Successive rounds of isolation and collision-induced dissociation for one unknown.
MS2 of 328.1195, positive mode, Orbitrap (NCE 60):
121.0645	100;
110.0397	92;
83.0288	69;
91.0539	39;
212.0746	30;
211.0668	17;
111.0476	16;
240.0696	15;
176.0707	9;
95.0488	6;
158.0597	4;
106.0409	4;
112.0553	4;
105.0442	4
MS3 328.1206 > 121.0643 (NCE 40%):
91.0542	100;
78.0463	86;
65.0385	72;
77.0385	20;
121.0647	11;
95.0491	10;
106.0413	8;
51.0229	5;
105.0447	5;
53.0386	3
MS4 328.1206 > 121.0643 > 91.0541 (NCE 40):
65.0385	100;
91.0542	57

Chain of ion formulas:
C16H15FN5O2+ -(C8H6FN5O)-> C8H9O+ -(CH2O)-> C7H7+
1. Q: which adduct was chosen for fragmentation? [M+H]+
2. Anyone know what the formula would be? C16H14FN5O2
3. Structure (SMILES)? COc1cccc(CNC(=O)c2nnn(-c3ccc(F)cc3)n2)c1
